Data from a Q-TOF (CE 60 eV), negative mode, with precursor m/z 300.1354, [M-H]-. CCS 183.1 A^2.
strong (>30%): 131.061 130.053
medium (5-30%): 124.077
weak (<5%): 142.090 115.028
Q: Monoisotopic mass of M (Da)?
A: 301.1426
Q: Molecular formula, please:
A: C16H19N3O3
Q: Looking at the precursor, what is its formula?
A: C16H18N3O3-
Q: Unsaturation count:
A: 9
Q: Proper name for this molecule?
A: 4-(5-methyl-1H-indazole-3-amido)cyclohexane-1-carboxylic acid
Q: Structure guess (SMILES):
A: O=C(NC1CCC(C(=O)O)CC1)c1n[nH]c2ccc(C)cc12
